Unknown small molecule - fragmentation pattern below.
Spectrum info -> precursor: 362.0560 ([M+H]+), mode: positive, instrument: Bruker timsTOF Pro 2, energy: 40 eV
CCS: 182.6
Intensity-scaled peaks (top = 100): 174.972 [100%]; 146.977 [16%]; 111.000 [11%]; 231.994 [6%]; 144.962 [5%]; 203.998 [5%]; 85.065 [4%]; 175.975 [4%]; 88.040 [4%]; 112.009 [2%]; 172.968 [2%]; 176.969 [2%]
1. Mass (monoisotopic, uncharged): 361.0484
2. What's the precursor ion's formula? C15H18Cl2NO5+
3. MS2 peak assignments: 231.994 C9H8Cl2NO2+, 174.972 C7H5Cl2O+, 146.977 C6H5Cl2+, 144.962 C6H3Cl2+, 111.000 C6H4Cl+
4. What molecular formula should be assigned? C15H17Cl2NO5
5. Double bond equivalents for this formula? 7
6. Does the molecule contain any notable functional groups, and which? carboxylic acid, amide, benzene ring, aryl chloride
7. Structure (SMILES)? O=C(O)CN(C(=O)COc1ccc(Cl)cc1Cl)C1CCOCC1
